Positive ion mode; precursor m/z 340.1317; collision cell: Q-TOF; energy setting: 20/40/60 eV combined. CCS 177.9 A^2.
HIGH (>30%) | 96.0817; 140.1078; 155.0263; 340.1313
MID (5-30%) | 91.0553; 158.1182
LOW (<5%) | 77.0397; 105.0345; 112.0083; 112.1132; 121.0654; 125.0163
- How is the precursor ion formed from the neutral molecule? [M+H]+
- Write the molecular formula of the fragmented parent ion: C17H23ClNO4+
- Propose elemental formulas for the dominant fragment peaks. 158.1182 C8H16NO2+, 155.0263 C8H8ClO+, 140.1078 C8H14NO+, 96.0817 C6H10N+, 91.0553 C7H7+
- m/z 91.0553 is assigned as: C7H7+
- Which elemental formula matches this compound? C17H22ClNO4
- Please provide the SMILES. COc1ccc(CC(=O)N2CCCC(CCC(=O)O)C2)c(Cl)c1
